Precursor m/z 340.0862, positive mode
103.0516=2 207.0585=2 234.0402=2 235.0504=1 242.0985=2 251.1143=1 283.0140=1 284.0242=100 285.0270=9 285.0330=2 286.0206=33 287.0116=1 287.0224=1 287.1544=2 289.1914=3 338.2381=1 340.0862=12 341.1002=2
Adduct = [M+Na]+
Candidate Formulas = C13H20ClN3O2S (+1.6 ppm), C8H15ClF3N7O (-2.8 ppm), C11H22ClFNO4P (+3.4 ppm), C14H12F5N3 (+5.8 ppm); 56 CHNOPSFCl formulas within 10 ppm
Formula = C13H20ClN3O2S
Neutral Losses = C4H8 (butene) to 284.0242
Groups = amide; pyrazole; aryl chloride
Smiles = C(C)(C)(C)S(=O)CCNC(=O)c1[nH]nc(C2CC2)c1Cl
Instrument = Bruker timsTOF Pro 2
Collision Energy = 20 eV
Ccs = 182.3
